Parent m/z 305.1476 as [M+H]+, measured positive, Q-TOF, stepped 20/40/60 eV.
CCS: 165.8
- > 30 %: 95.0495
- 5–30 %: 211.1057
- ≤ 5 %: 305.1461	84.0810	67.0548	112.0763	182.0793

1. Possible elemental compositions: C16H23ClF2O (-0.7 ppm), C14H19F3N2O2 (+1.5 ppm), C11H21ClN6O2 (-3.7 ppm), C9H20ClF3N6 (+4.3 ppm), C9H22F2N4O3S (+7.4 ppm); 30 CHNOPSFCl formulas within 10 ppm
2. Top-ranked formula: C14H19F3N2O2
3. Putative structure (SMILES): Cc1ccc(CN2CCCC(C(=O)NCC(F)(F)F)C2)o1
4. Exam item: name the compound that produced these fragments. 1-[(5-methylfuran-2-yl)methyl]-N-(2,2,2-trifluoroethyl)piperidine-3-carboxamide
